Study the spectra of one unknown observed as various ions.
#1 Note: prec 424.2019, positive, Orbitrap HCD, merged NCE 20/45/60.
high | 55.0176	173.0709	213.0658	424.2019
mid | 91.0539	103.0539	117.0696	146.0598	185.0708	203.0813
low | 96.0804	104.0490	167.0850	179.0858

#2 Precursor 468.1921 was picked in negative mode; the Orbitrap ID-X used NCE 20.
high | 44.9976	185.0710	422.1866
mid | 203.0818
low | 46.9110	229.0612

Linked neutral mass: 423.1946 from 424.2019 as [M+H]+, 423.1939 from 468.1921 as [M+HCOO]-
Formula	C27H25N3O2
Fragments	from the [M+H]+ precursor, 213.0658 C12H9N2O2+; 185.0708 C11H9N2O+; 173.0709 C10H9N2O+; 91.0539 C7H7+; 55.0176 C3H3O+
Smiles	O=C(Cn1cnc(-c2ccccc2)cc1=O)NCCC(c1ccccc1)c1ccccc1
